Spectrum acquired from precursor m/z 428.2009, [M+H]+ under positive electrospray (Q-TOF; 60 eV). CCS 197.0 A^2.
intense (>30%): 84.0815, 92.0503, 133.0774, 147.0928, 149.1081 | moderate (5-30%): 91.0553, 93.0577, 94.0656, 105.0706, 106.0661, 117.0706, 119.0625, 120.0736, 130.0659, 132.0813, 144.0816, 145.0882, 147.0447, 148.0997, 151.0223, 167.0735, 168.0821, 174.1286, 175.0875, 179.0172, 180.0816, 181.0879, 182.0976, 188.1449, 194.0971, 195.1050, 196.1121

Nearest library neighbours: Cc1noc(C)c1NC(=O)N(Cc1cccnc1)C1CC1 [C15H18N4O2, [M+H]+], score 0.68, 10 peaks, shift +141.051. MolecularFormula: C23H29N3O3S. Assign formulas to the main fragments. 174.1286 C12H16N+, 149.1081 C9H13N2+, 148.0997 C9H12N2+, 147.0928 C9H11N2+, 133.0774 C8H9N2+, 93.0577 C6H7N+, 92.0503 C6H6N+, 84.0815 C5H10N+. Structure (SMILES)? O=C(CCc1ccc(S(=O)(=O)N2CCCCC2)cc1)N(Cc1cccnc1)C1CC1.
